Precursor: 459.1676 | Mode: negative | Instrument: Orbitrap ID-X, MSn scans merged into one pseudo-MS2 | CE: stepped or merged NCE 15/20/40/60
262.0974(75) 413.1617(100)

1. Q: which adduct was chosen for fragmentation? [M+HCOO]-
2. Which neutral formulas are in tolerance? C17H27F4N2O3P (-0.4 ppm), C24H22N4O3 (+0.5 ppm), C19H31ClF3O2P (-2.0 ppm), C11H27ClF4N8S (-2.4 ppm), C15H29Cl2FN6O2 (-4.6 ppm); 72 CHNOPSFCl formulas within 5 ppm
3. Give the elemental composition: C24H22N4O3
4. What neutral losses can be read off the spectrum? CH2O2 (formic acid from the adduct) to 413.1617
5. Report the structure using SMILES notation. CC(NC(=O)OCc1ccccc1)c1ccc(C(=O)Nc2ccnc3[nH]ccc23)cc1
